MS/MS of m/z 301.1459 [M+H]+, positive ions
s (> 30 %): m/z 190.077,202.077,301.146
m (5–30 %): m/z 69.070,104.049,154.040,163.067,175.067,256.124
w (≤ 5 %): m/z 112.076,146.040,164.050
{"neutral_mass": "300.1386", "candidate_formulas": "C16H17FN4O (-0.1 ppm), C12H22F2O6 (+0.6 ppm), C13H18F2N4O2 (-3.9 ppm), C15H21FO5 (+4.4 ppm), C12H26Cl2N2O2 (+5.0 ppm); 15 CHNOPSFCl formulas within 5 ppm", "formula": "C16H17FN4O", "fragments": "256.124 C15H15FN3+; 202.077 C11H9FN3+; 190.077 C10H9FN3+; 175.067 C10H8FN2+; 69.070 C5H9+", "smiles": "O=C(Nc1ncnc(-c2ccccc2)c1F)C1CCNCC1", "name": "N-(5-Fluoro-6-phenylpyrimidin-4-yl)piperidine-4-carboxamide", "instrument": "Orbitrap ID-X, MSn scans merged into one pseudo-MS2", "collision_energy": "NCE 20/40/60 merged"}
